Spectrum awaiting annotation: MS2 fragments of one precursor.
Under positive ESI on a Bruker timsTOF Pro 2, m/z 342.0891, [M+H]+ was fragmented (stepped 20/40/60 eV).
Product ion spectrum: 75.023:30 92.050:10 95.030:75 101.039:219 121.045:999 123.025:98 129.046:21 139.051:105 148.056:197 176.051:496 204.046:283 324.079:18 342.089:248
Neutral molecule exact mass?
341.0812
PRECURSOR_FORMULA:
C17H13FN3O4+
Assign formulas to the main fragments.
204.046 C11H7FNO2+; 176.051 C10H7FNO+; 148.056 C9H7FN+; 95.030 C6H4F+; 75.023 C6H3+
What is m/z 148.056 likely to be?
C9H7FN+
Which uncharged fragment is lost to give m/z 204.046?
C6H6N2O2
MolecularFormula:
C17H12FN3O4
How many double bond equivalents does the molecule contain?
13
Functional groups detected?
amide, nitro, benzene ring, aryl fluoride
Resolved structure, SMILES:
O=C(Cc1coc(-c2ccc(F)cc2)n1)Nc1ccc([N+](=O)[O-])cc1
